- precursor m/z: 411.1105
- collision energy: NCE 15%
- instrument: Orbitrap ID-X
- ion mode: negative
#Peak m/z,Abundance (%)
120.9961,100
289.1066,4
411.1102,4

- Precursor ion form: [M-H]-
- Exact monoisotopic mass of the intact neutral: 412.1192
- Chemical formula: C19H24O8S
- Key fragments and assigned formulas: 289.1066 C16H17O5-, 120.9961 C3H5O3S-
- Predicted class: Phenylpropanoids and polyketides > Macrolides and analogues
- NPClassifier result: Polyketides / Macrolides / Zearalenones
- Deduced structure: CC1CCCC(SCC(O)C(=O)O)CC(=O)c2c(O)cc(O)cc2CC(=O)O1
- Compound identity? Sumalarin C
- Taxa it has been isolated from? Penicillium sumatraense
